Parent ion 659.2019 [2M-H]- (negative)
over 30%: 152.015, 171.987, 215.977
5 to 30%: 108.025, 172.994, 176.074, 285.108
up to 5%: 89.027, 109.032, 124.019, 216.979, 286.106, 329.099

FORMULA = C14H19FN2O4S
FRAGMENTS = 215.977 C7H3FNO4S-, 171.987 C6H3FNO2S-, 152.015 C7H3FNO2-
GROUPS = carboxylic acid, aniline nitrogen, sulfonamide, benzene ring, aryl fluoride
SMILES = CN(C1CCCCC1)S(=O)(=O)Nc1ccc(F)c(C(=O)O)c1
INSTRUMENT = Bruker timsTOF Pro 2
COLLISION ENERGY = 60 eV
CCS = 240.0
